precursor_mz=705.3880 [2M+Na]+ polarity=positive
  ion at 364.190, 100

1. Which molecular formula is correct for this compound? C21H27NO3
2. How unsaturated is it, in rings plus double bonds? 9
3. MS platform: Bruker timsTOF Pro 2
4. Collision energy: 20 eV
5. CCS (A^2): 254.2
